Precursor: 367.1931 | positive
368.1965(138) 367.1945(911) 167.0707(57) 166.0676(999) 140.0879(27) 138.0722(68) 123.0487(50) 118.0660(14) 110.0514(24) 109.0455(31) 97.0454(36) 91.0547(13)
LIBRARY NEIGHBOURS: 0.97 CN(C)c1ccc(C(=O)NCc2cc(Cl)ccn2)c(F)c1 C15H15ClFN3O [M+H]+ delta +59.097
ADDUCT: [M+H]+
NEUTRAL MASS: 366.1856
FORMULA: C21H23FN4O
FRAGMENTS: 166.0676 C9H9FNO+; 138.0722 C8H9FN+; 123.0487 C7H6FN+; 109.0455 C7H6F+; 97.0454 C6H6F+
SMILES: Cc1ccc(C)c(-n2ncc(NC(=O)c3ccc(N(C)C)cc3F)c2C)c1
INSTRUMENT: Bruker timsTOF Pro 2
COLLISION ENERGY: stepped 20/40/60 eV
CCS: 196.5
